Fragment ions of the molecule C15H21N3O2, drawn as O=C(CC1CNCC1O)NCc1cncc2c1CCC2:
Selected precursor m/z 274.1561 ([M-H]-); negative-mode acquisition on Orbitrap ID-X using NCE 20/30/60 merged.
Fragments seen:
+++, over 30%: 143.0819 274.1553. ++, 5 to 30%: 41.9981 125.0712.
